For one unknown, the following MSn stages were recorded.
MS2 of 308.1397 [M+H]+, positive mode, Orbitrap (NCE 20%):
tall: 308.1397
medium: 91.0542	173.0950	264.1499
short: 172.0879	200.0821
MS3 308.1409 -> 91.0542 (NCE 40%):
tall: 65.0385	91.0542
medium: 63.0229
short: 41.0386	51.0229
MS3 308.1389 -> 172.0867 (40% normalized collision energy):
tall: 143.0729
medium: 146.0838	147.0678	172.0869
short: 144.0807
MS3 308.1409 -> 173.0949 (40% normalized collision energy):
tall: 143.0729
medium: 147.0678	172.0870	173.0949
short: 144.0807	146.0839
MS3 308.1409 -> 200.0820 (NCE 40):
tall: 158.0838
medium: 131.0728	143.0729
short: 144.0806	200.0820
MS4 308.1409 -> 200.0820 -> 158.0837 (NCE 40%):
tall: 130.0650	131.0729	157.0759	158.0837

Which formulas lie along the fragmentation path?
C18H18N3O2+ -(C11H11N3O2)-> C7H7+
C18H18N3O2+ -(C8H8O2)-> C10H10N3+
C18H18N3O2+ -(C8H7O2)-> C10H11N3+
C18H18N3O2+ -(C7H8O)-> C11H10N3O+ -(CNO)-> C10H10N2+
- Proposed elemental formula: C18H17N3O2
- Write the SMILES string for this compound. Cc1cc(NNC(=O)OCc2ccccc2)c2ccccc2n1
